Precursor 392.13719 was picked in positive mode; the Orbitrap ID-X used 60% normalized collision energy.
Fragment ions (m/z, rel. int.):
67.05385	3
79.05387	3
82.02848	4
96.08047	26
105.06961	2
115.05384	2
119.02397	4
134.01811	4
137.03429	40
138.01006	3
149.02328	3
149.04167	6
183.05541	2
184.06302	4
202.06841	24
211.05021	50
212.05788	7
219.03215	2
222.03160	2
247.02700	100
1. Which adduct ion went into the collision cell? [M+H]+
2. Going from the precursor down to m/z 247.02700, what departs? C7H15NO2
3. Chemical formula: C19H22ClN3O4
4. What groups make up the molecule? alcohol; methoxy; urea; benzene ring; pyridine; piperidine; aryl chloride
5. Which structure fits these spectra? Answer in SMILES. COCC1(O)CCN(C(=O)Nc2ccnc(Oc3ccccc3Cl)c2)CC1
